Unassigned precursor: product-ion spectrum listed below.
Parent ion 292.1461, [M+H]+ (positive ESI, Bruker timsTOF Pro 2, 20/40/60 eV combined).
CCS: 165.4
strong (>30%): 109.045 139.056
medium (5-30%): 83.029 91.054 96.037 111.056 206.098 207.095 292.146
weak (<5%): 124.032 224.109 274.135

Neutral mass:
291.1383
What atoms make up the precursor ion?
C15H19FN3O2+
Neutral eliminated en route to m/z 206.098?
C3H6N2O
Anything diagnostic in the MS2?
109.045 = fluorobenzyl; 91.054 = benzyl/tropylium
Neutral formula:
C15H18FN3O2
Substructure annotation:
alcohol; methoxy; secondary amine; benzene ring; pyrazole; aryl fluoride
Propose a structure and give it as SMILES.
C1(n2cccn2)C(O)CC1NCc1cc(OC)ccc1F
Q: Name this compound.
(1R,2R,3S)-3-{[(2-fluoro-5-methoxyphenyl)methyl]amino}-2-(1H-pyrazol-1-yl)cyclobutan-1-ol
